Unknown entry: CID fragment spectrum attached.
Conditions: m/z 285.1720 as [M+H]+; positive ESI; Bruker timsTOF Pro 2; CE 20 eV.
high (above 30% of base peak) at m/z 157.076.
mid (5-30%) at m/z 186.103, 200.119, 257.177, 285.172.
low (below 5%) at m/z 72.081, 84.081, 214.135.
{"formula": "C16H20N4O", "smiles": "CN1CCCN(Cc2ccn(-c3ccccc3)n2)CC1=O", "name": "1-methyl-4-[(1-phenyl-1H-pyrazol-3-yl)methyl]-1,4-diazepan-2-one"}
